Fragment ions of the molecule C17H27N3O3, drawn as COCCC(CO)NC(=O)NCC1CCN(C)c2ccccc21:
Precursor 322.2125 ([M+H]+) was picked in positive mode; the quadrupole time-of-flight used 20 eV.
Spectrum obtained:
# LARGE (above 30% of base peak)
120.103 [C5H14NO2+] 203.118 [C12H15N2O+]
# MEDIUM (5-30%)
160.113 [C11H14N+]
# SMALL (below 5%)
102.092 [C5H12NO+] 322.214 [C17H28N3O3+]
CCS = 174.6
